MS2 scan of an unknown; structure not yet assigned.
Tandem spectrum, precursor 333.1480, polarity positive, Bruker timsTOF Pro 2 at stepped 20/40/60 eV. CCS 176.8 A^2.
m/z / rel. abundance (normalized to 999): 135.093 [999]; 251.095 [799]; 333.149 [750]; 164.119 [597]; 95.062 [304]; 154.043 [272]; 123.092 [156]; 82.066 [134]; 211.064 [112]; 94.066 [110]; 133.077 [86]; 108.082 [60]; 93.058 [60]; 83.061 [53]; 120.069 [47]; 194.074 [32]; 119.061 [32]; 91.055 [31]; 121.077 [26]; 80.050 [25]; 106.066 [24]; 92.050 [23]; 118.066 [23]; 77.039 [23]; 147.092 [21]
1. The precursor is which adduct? [M+H]+
2. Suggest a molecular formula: C17H21ClN4O
3. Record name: N-(5-chloro-2-methylphenyl)-2-[2-(1-methyl-1H-pyrazol-5-yl)pyrrolidin-1-yl]acetamide
4. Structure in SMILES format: c1c(Cl)ccc(C)c1NC(=O)CN1CCCC1c1ccnn1C
